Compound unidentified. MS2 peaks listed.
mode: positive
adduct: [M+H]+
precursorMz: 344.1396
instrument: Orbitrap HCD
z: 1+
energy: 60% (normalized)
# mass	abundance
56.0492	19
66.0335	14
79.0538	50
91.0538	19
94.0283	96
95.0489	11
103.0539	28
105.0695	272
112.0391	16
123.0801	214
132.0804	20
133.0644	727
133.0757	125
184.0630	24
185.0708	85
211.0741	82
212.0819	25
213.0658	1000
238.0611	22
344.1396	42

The [M+H]+ assignment implies a neutral mass of 344.1396 - 1.0073 = 343.1323 Da.
Formula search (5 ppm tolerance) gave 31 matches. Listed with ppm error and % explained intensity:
C12H19FN7O2P +0.4 ppm, 100%
C21H17N3O2 +0.7 ppm, 100%
C11H15F2N9O2 +1.9 ppm, 100%
C18H18FN3O3 -2.6 ppm, 100%
Candidate C21H17N3O2 preferred (+0.7 ppm, RDBE 15); candidates such as C11H15F2N9O2 achieve the same coverage only with more heteroatom kinds.
Explained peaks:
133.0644 C9H9O+, loss of C12H9N3O
105.0695 C8H9+, loss of C13H9N3O2
79.0538 C6H7+, loss of C15H11N3O2
Fragment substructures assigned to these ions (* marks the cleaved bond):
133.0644 *C(=O)c1cc(C)cc(C)c1
105.0695 *c1cc(C)cc(C)c1
79.0538 *c1ccc(*)cc1
Best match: Cc1cc(C)cc(C(=O)Nc2ccc(-c3nc4ncccc4o3)cc2)c1 [C21H17N3O2]
